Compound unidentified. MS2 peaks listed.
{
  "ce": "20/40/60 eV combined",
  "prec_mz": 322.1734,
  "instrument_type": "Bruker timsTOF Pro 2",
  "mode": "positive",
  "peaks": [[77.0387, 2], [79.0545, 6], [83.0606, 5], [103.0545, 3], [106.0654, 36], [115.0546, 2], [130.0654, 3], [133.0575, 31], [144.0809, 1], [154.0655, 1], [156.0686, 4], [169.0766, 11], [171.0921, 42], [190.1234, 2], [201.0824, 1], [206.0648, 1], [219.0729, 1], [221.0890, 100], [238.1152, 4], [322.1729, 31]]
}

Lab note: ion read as [M+H]+, so M = 322.1734 - 1.0073 = 321.1661 Da.
Formula: C17H21F2N3O, +2.7 ppm, RDBE 8 (one of 25 candidates at 10 ppm).
Proposed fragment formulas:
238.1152 C12H14F2N3+, loss of C5H8O
221.0890 C12H11F2N2+, loss of C5H11NO
171.0921 C11H11N2+, loss of C6H11F2NO
133.0575 C5H7F2N2+, loss of C12H15NO
106.0654 C7H8N+, loss of C10H14F2N2O
83.0606 C4H7N2+, loss of C13H15F2NO
79.0545 C6H7+, loss of C11H15F2N3O
Result: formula C17H21F2N3O, SMILES CCCCC(=O)NC(Cc1nccn1C(F)F)c1ccccc1
